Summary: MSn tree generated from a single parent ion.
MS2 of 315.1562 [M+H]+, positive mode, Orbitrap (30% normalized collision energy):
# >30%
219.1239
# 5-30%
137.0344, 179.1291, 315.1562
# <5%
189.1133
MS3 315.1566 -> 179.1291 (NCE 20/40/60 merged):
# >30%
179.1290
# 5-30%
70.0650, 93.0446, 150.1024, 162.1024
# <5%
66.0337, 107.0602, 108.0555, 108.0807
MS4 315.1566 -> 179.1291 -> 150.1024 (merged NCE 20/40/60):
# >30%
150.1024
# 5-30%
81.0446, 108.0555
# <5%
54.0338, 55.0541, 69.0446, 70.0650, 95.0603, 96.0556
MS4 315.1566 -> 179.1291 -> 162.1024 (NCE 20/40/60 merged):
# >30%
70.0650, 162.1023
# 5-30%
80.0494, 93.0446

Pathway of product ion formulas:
C15H19N6O2+ -(C6H4N2O2)-> C9H15N4+ -(CH3N)-> C8H12N3+
C15H19N6O2+ -(C6H4N2O2)-> C9H15N4+ -(H3N)-> C9H12N3+
1. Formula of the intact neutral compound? C15H18N6O2
2. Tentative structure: O=C(COc1ncccn1)NCc1nccc(N2CCCC2)n1
